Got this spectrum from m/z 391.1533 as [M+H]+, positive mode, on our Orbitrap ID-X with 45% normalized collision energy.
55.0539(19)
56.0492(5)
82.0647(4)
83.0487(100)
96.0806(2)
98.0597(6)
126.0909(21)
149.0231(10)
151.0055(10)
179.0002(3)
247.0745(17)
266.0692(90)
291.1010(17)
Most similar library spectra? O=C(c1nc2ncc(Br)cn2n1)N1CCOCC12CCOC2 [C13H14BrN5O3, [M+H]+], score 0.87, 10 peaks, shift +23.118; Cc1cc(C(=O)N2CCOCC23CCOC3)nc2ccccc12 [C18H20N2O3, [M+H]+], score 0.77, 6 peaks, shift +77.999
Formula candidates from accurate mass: C16H26N2O7S (-0.1 ppm), C19H23ClN4O3 (+0.4 ppm), C13H24F2N2O9 (+2.7 ppm), C17H22N6O3S (-3.6 ppm), C21H23FO6 (-4.7 ppm); 69 CHNOPSFCl formulas within 5 ppm
Predicted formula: C19H23ClN4O3
Which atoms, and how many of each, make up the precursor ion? C19H24ClN4O3+
Interpreted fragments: 291.1010 C14H16ClN4O+, 247.0745 C12H12ClN4+, 126.0909 C7H12NO+, 83.0487 C5H7O+, 55.0539 C4H7+
Structural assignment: CCCc1nc(C(=O)N2CCOCC23CCOC3)nn1-c1ccccc1Cl
